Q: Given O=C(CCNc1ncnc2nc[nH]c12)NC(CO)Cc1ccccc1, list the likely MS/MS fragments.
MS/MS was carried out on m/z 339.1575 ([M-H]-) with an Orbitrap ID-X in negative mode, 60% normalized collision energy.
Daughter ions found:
134.046 100
107.035 24
92.025 5
